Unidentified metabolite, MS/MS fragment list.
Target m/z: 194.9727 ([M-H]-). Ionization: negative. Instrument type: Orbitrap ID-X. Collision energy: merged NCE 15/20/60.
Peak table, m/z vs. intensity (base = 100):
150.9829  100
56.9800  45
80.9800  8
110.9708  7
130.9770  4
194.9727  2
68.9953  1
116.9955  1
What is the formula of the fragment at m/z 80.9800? C4HS-. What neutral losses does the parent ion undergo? CO2 (carbon dioxide) to 150.9829. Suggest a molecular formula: C6H3F3O2S. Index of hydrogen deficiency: 4. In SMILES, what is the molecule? OC(=O)c1ccc(C(F)(F)F)s1. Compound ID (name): 5-(trifluoromethyl)thiophene-2-carboxylic acid.
